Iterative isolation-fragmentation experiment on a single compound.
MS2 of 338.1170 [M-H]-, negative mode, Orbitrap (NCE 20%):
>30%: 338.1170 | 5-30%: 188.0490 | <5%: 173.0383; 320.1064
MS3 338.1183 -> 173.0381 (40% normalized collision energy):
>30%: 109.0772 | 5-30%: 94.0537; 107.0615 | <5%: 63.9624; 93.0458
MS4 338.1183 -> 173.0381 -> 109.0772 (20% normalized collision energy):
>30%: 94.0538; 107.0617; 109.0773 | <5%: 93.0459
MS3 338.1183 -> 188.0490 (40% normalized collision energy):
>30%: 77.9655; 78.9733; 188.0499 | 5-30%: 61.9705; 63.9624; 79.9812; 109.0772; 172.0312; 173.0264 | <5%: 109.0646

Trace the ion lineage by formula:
C15H20N3O4S- -(C9H11NO2)-> C6H9N2O2S- -(O2S)-> C6H9N2-
C15H20N3O4S- -(C9H10O2)-> C6H10N3O2S-
Provide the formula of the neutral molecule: C15H21N3O4S. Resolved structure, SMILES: Cc1nn(C)c(C)c1S(=O)(=O)NCC1(O)CCCc2occc21.
